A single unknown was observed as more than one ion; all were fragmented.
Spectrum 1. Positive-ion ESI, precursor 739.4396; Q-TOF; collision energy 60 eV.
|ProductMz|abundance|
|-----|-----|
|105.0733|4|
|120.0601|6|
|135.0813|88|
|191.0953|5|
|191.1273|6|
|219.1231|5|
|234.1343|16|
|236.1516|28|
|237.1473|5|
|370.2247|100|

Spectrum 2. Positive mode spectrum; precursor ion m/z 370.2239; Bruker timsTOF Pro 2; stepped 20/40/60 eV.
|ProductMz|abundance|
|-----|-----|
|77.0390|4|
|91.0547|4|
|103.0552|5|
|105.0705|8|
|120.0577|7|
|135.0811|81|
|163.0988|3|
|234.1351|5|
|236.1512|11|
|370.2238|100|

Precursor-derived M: 369.2162 from 739.4396 as [2M+H]+, 369.2166 from 370.2239 as [M+H]+.
{"formula": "C20H27N5O2", "fragments": "from the [2M+H]+ precursor, 370.2247 C20H28N5O2+, 236.1516 C11H18N5O+, 234.1343 C11H16N5O+, 219.1231 C11H15N4O+, 135.0813 C9H11O+", "smiles": "C(NC1CCN(c2nc(C(N)=O)nc(C)c2C)C1)c1ccc(C)c(OC)c1"}
